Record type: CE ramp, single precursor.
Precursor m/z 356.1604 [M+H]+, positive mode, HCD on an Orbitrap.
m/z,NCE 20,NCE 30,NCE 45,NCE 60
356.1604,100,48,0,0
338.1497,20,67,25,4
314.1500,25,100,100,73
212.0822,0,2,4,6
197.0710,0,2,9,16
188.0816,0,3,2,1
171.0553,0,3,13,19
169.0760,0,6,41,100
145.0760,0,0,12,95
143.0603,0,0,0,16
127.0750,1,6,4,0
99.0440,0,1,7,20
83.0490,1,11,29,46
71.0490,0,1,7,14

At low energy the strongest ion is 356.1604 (C19H22N3O4+), but at high energy 169.0760 (C11H9N2+) outgrows it.
1. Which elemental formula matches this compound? C19H21N3O4
2. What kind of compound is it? Organoheterocyclic compounds > Quinolines and derivatives
3. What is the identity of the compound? N-(4-{1,4-DIOXA-8-AZASPIRO[4.5]DECANE-8-CARBONYL}QUINOLIN-8-YL)ACETAMIDE
4. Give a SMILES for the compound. CC(=O)Nc1cccc2c(C(=O)N3CCC4(CC3)OCCO4)ccnc12
